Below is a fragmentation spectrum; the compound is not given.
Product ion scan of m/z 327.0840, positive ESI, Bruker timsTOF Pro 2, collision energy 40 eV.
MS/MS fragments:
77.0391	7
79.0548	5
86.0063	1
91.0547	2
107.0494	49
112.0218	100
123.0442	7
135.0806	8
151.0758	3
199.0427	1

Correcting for [M+H]+, the parent compound comes out at 327.0840 - 1.0073 = 326.0767 Da.
At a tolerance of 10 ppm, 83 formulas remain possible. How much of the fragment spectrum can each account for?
C14H16ClFN4S -0.3 ppm, 100%
C11H19FN2O4S2 -0.9 ppm, 100%
C9H13F3N6O2S -1.7 ppm, 100%
C14H18N2O3S2 +2.6 ppm, 100%
Candidate C14H18N2O3S2 preferred (+2.6 ppm, RDBE 7); candidates such as C14H16ClFN4S achieve the same coverage only with more heteroatom kinds.
Observed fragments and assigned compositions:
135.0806 C9H11O+, loss of C5H8N2O2S2
112.0218 C5H6NS+, loss of C9H13NO3S
107.0494 C7H7O+, loss of C7H12N2O2S2
79.0548 C6H7+, loss of C8H12N2O3S2
77.0391 C6H5+, loss of C8H14N2O3S2; phenyl
Proposed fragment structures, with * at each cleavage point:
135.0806 *c1ccc(OCC)cc1C
112.0218 *C(C)c1nccs1
107.0494 *Oc1ccc(*)c(C)c1
In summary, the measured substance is CCOc1ccc(S(=O)(=O)NC(C)c2nccs2)c(C)c1, of composition C14H18N2O3S2.
